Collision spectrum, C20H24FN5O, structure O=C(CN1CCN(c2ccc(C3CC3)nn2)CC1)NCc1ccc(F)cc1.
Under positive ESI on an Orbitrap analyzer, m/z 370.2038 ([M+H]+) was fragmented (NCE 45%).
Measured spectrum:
Big peaks (above 30% of base peak): m/z 162.103 [C9H12N3+]
Mid-size peaks (5-30%): m/z 217.145 [C12H17N4+], 188.119 [C11H14N3+], 160.087 [C9H10N3+], 136.087 [C7H10N3+], 109.045 [C7H6F+], 82.065 [C5H8N+]
Small peaks (below 5%): m/z 44.050 [C2H6N+]
